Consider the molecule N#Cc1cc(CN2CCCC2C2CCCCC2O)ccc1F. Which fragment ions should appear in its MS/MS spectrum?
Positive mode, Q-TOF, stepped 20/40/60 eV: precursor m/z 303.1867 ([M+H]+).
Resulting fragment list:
134.040   1.000
303.187   0.703
107.029   0.163
203.098   0.140
285.176   0.121
163.067   0.029
